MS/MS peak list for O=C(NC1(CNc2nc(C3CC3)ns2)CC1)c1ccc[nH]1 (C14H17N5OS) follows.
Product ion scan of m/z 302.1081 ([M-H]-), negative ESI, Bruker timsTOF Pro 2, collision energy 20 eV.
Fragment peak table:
strong (>30%): 209.0870 235.0666 302.1081
medium (5-30%): 110.0726 140.0288 161.0724 203.0939
weak (<5%): 136.0516 284.0977
